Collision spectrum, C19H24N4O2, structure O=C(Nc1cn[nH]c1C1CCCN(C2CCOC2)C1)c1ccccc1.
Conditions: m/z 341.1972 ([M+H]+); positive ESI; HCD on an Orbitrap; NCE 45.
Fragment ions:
105.0330 → 100 C7H5O+
140.1066 → 16 C8H14NO+
192.1128 → 14 C10H14N3O+
254.1283 → 8 C15H16N3O+
313.1654 → 8 C17H21N4O2+
71.0488 → 8 C4H7O+
341.1962 → 6 C19H25N4O2+
84.0804 → 4 C5H10N+
112.0753 → 4 C6H10NO+
95.0487 → 4 C6H7O+
133.0755 → 4 C8H9N2+
271.1553 → 4 C15H19N4O+
